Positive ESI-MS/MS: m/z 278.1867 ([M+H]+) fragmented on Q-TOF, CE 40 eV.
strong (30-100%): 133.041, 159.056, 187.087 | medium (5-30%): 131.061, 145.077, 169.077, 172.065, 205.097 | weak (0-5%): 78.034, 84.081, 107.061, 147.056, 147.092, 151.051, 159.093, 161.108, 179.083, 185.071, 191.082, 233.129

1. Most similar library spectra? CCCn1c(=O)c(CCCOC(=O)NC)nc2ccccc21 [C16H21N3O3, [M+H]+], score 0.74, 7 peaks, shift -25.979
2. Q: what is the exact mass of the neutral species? 277.1790
3. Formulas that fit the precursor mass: C8H23N9S (-1.0 ppm), C15H23N3O2 (+1.4 ppm), C10H24ClN7 (+4.5 ppm), C13H28NO3P (-4.5 ppm), C8H20FN9O (+7.0 ppm); 7 CHNOPSFCl formulas within 10 ppm
4. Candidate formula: C15H23N3O2
5. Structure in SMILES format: CCOC(=O)c1cnccc1N1CCCC(N(C)C)C1
